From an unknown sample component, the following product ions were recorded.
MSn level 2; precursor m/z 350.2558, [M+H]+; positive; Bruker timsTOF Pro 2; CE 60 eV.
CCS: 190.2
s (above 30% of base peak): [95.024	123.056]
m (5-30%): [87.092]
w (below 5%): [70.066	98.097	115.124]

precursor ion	C18H32N5O2+
formula	C18H31N5O2
smiles	CCn1cc(C(=O)NC(CC(C)C)C(=O)N2CCC(N(C)C)C2)cn1
